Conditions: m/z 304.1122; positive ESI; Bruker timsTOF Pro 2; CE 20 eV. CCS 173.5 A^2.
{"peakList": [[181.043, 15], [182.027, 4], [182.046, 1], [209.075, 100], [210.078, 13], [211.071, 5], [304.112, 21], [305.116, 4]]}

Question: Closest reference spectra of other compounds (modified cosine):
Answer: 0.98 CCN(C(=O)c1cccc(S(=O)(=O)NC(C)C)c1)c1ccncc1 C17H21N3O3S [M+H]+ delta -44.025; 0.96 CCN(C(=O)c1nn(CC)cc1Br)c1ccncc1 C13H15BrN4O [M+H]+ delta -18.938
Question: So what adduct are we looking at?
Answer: [M+H]+
Question: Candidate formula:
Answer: C15H17N3O2S
Question: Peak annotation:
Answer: 209.075 C10H13N2OS+; 182.027 C8H8NO2S+; 181.043 C8H9N2OS+
Question: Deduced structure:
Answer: CCN(C(=O)c1csc(C2CCCO2)n1)c1ccncc1
Question: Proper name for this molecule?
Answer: N-ethyl-2-(oxolan-2-yl)-N-(pyridin-4-yl)-1,3-thiazole-4-carboxamide
